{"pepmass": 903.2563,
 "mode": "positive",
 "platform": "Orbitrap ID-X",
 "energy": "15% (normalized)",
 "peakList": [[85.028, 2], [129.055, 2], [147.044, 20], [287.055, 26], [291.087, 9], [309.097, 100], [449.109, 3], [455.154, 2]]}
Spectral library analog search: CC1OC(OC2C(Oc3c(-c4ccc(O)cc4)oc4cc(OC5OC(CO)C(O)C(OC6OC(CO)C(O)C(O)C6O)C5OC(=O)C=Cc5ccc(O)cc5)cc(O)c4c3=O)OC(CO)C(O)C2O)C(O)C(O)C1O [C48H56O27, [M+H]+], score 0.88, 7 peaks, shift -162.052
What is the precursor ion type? [M+H]+
Which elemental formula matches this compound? C42H46O22
Determine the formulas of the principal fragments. 309.097 C15H17O7+; 291.087 C15H15O6+; 287.055 C15H11O6+; 147.044 C9H7O2+
List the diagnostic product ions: 147.044 = coumaroyl acylium
Compound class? Flavonoid glycosides
Structure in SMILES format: CC1OC(OC2C(Oc3c(-c4ccc(O)cc4)oc4cc(OC5OC(CO)C(O)C(O)C5OC(=O)C=Cc5ccc(O)cc5)cc(O)c4c3=O)OC(CO)C(O)C2O)C(O)C(O)C1O
Documented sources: Allium ursinum
